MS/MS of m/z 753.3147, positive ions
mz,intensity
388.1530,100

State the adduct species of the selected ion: [2M+Na]+. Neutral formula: C22H23NO4. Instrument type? Bruker timsTOF Pro 2. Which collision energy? 40 eV. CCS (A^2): 270.8.
